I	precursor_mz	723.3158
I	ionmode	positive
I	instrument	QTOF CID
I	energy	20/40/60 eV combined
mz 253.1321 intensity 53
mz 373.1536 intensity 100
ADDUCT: [2M+Na]+
FORMULA: C21H22N2O3
FRAGMENTS: 253.1321 C14H18N2NaO+
SMILES: Cc1cccc2c1CCN2C(=O)C1CCCN1C(=O)c1ccccc1O
NAME: 2-[2-(4-methyl-2,3-dihydro-1H-indole-1-carbonyl)pyrrolidine-1-carbonyl]phenol
